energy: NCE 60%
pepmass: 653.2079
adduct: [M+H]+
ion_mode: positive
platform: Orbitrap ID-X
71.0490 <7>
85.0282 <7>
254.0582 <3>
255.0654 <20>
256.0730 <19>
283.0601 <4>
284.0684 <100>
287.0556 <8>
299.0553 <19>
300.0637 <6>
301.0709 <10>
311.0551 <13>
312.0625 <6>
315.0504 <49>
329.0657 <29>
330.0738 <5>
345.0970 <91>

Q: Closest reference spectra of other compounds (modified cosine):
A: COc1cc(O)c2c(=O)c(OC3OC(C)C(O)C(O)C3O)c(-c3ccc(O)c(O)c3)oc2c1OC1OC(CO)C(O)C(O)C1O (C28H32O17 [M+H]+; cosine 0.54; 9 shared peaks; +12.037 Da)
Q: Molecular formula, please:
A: C30H36O16
Q: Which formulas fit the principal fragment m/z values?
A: 345.0970 C18H17O7+; 315.0504 C16H11O7+; 284.0684 C16H12O5+
Q: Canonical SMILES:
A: COc1cc(-c2cc(=O)c3c(O)cc(OC4OC(COC5OC(C)C(O)C(O)C5O)C(O)C(O)C4O)cc3o2)cc(OC)c1OC
